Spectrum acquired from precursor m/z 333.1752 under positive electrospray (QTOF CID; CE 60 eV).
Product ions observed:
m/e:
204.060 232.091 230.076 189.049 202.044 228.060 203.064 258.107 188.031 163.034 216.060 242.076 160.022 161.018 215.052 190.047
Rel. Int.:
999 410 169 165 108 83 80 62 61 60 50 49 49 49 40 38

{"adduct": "[M+H]+", "formula": "C17H24N4OS", "smiles": "CC(O)CN1CCN(c2ncnc3sc4c(c23)CCCC4)CC1"}
